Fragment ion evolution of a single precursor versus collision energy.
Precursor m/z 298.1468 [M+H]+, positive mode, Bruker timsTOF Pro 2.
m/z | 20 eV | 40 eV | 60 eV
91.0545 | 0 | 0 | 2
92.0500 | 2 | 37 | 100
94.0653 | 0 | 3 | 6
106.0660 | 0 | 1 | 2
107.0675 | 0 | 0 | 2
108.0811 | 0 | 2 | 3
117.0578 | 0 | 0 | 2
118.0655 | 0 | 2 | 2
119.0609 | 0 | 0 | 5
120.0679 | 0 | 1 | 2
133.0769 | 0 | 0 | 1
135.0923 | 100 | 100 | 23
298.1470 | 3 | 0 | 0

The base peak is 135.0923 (C8H11N2+) when the collision energy is low and 92.0500 (C6H6N+) when it is high.
1. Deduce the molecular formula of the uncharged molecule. C16H16FN5
2. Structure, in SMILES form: n1cccc(CNc2ncnc3c(F)cccc23)c1N(C)C
